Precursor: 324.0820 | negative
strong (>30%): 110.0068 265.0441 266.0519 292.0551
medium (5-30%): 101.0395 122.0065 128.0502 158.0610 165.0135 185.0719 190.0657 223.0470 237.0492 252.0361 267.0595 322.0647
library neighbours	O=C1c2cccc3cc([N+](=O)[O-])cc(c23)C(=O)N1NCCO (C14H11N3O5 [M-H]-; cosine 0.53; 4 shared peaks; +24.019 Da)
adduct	[M-H]-
formula	C17H15N3O2S
precursor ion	C17H14N3O2S-
groups	amide, benzene ring, thiophene, pyrimidine
smiles	CNC(=O)c1ccc(C=Cc2nc(=O)c3c(C)csc3[nH]2)cc1
instrument	Bruker timsTOF Pro 2
collision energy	60 eV
ccs	186.4
